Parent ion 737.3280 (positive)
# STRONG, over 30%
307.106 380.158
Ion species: [2M+Na]+
Proposed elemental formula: C19H23N3O4
SMILES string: CNC(=O)CC1(O)CCCN(C(=O)Cn2ccc3ccccc3c2=O)C1
MS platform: Bruker timsTOF Pro 2
Collision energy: 60 eV
Collision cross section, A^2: 249.2
